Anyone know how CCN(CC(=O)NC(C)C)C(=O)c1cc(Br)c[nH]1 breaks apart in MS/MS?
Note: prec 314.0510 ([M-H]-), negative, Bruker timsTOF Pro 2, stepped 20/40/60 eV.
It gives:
above 30% of base peak:
314.051 228.999 143.946 78.919
5-30%:
225.939 170.933 143.119 102.057
CCS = 163.5
